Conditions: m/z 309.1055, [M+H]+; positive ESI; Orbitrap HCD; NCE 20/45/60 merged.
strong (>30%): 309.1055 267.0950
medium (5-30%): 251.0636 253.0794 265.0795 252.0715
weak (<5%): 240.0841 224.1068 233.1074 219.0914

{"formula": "C18H16N2OS", "smiles": "C(Sc1nc2c(c(-c3ccccc3)c1C#N)CCC2)C(C)=O"}
